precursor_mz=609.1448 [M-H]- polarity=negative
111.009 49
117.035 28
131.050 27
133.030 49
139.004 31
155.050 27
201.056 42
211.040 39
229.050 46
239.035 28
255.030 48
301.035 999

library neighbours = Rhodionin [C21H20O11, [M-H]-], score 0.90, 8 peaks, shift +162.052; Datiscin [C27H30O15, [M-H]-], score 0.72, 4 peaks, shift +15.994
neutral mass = 610.1534
candidate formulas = C31H34Cl2F2O4S (-0.4 ppm), C17H31Cl2F2N10O6P (+1.6 ppm), C27H30O16 (-2.1 ppm), C16H35Cl2F3N8O5S2 (+3.2 ppm), C22H29F3N6O7S2 (+4.8 ppm); 504 CHNOPSFCl formulas within 5 ppm
formula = C27H30O16
fragments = 301.035 C15H9O7-, 255.030 C14H7O5-, 139.004 C6H3O4-, 111.009 C5H3O3-
rdbe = 13
class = Phenylpropanoids and polyketides / Flavonoids
np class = Shikimates and Phenylpropanoids / Flavonoids / Flavonols
groups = phenol, alcohol, glycoside, benzene ring
name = Rhodiosin
smiles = CC1OC(Oc2cc(O)c3c(=O)c(O)c(-c4ccc(O)cc4)oc3c2O)C(O)C(OC2OC(CO)C(O)C(O)C2O)C1O
reported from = Rhodiola rosea, Rhodiola sachalinensis, Rhodiola crenulata
instrument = Orbitrap ID-X, MSn scans merged into one pseudo-MS2
collision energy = merged NCE 15/20/40/60
